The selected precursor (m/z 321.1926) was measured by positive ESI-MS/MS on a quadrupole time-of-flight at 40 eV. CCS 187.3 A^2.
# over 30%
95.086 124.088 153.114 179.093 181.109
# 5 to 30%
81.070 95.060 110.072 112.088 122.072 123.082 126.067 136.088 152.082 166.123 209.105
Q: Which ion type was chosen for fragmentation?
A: [M+H]+
Q: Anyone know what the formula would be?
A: C16H24N4O3
Q: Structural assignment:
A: Cn1cc(N2CCN(C(=O)C(O)C3CCCCC3)CC2=O)cn1
